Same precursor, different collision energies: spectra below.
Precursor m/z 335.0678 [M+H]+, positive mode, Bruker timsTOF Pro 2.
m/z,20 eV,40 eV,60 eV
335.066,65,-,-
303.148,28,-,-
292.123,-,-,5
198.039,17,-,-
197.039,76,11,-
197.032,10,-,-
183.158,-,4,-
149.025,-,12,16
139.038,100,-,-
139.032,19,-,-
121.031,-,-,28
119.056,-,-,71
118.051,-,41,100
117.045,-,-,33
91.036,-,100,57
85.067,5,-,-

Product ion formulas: 91.036 C4H5F2+. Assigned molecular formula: C13H13F3N2O3S. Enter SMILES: CC(Cc1nc(-c2ccc(S(C)(=O)=O)cc2)no1)C(F)(F)F.
